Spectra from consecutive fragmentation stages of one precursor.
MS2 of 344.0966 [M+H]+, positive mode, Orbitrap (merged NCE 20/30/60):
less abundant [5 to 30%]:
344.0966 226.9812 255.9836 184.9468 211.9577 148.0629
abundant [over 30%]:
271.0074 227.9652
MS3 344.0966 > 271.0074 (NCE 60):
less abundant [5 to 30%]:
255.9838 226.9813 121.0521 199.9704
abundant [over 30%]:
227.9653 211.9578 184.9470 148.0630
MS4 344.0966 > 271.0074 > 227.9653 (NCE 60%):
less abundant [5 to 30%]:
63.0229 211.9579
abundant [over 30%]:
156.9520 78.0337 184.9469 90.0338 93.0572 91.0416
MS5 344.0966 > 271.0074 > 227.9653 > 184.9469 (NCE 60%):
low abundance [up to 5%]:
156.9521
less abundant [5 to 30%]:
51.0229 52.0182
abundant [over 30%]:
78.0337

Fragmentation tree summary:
C14H23BrN3O2+ -(C4H11N)-> C10H12BrN2O2+ -(C2H5N)-> C8H7BrNO2+ -(C2H3O)-> C6H4BrNO+
{"formula": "C14H22BrN3O2", "class": "Phenol ethers / Aminophenyl ethers", "smiles": "c1(Br)cc(C(=O)NCCN(CC)CC)c(OC)cc1N", "name": "bromopride"}
